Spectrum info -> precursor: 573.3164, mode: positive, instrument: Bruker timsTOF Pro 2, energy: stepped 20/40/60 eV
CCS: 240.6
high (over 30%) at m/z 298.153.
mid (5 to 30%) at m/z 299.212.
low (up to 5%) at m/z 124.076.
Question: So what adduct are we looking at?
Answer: [2M+Na]+
Question: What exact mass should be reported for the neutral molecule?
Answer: 275.1634
Question: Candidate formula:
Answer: C15H21N3O2
Question: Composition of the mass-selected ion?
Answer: C30H42N6NaO4+
Question: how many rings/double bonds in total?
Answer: 7
Question: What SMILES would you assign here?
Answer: CC(C)c1nnc(C23CCC2CCN3C(=O)C2CC2)o1
